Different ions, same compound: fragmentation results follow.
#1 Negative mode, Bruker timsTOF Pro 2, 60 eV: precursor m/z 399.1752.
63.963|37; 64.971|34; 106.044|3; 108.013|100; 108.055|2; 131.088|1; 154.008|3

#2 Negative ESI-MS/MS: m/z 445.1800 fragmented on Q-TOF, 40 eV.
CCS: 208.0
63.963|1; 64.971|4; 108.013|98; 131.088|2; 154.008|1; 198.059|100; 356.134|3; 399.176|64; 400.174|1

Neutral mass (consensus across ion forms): 400.1825 from 399.1752 as [M-H]-, 400.1818 from 445.1800 as [M+HCOO]-
1. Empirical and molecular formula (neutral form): C22H28N2O3S
2. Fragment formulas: from the [M-H]- precursor, 108.013 C2H6NO2S-; 64.971 HO2S-; 63.963 O2S-
3. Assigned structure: c1c(S(=O)(=O)N(C)C)ccc(C)c1C(=O)NC(C)c1ccc2c(c1)CCCC2
